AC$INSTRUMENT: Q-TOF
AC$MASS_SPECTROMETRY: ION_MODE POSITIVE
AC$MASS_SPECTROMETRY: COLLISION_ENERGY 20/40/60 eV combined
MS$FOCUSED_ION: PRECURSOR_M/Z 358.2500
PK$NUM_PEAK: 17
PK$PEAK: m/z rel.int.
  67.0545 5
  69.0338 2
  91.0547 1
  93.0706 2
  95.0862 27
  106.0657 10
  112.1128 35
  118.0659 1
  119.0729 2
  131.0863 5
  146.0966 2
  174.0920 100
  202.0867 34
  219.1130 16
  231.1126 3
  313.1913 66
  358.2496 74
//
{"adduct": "[M+H]+", "neutral_mass": "357.2416", "precursor_ion": "C21H32N3O2+", "fragments": "313.1913 C19H25N2O2+; 202.0867 C12H12NO2+; 174.0920 C11H12NO+; 112.1128 C7H14N+; 95.0862 C7H11+", "neutral_losses": "C2H7N (dimethylamine or ethylamine) to 313.1913", "formula": "C21H31N3O2", "rdbe": "8", "groups": "amide; lactam; tertiary amine; benzene ring", "smiles": "CN(C)C1(CNC(=O)Cc2ccc(N3CCCC3=O)cc2)CCCCC1"}
